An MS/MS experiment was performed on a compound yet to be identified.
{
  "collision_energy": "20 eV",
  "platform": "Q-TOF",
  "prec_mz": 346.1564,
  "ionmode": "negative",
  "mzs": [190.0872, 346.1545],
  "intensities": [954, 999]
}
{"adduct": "[M-H]-", "formula": "C21H21N3O2", "smiles": "COc1ccccc1C1CC1C(=O)NCc1ncc(-c2ccccc2)[nH]1"}
